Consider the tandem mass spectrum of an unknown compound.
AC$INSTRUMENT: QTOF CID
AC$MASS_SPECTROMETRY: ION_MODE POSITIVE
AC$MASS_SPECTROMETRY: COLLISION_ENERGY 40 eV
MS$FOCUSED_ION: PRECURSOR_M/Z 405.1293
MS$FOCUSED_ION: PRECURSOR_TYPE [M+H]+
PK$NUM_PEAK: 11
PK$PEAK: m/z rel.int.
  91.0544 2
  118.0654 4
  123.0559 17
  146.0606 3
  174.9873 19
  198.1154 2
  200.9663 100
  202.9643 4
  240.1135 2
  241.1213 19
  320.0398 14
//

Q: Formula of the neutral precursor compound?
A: C19H25BrN4O
Q: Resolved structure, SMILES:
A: Cc1nn(C)c(C(=O)NCc2ccc(CN3CCCCC3)cc2)c1Br
